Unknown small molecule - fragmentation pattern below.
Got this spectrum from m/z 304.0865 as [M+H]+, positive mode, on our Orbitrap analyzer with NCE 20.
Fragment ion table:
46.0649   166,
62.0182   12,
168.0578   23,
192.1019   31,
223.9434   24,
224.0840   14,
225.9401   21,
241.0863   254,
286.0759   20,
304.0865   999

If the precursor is [M+H]+, then M = 304.0865 - 1.0073 = 303.0792 Da.
Accurate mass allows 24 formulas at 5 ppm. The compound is C14H19Cl2NO2 (-0.2 ppm, 5 rings plus double bonds).
Main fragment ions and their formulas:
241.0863 C12H16ClNO2+, loss of C2H4Cl
192.1019 C11H14NO2+, loss of C3H6Cl2
How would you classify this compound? Nitrogen mustard compounds
The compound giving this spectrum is chlorambucil, C14H19Cl2NO2, SMILES O=C(O)CCCc1ccc(N(CCCl)CCCl)cc1.
